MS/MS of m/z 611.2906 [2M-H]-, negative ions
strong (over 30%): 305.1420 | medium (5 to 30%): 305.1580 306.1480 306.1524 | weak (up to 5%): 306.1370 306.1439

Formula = C15H19FN4O2
Instrument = Bruker timsTOF Pro 2
Collision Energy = 20 eV
Ccs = 241.9
